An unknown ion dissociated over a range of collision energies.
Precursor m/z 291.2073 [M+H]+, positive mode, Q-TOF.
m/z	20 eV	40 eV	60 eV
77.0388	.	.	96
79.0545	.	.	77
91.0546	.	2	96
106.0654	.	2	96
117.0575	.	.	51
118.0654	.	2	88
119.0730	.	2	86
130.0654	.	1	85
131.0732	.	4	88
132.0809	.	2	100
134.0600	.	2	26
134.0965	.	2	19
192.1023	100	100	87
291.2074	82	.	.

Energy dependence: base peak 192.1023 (C11H14NO2+) at low CE -> 132.0809 (C9H10N+) at high CE.
Proposed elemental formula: C17H26N2O2
Enter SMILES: Cc1cc(C(=O)N2CCCCC2C)ccc1NCCCO
State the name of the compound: 3-{[2-methyl-4-(2-methylpiperidine-1-carbonyl)phenyl]amino}propan-1-ol
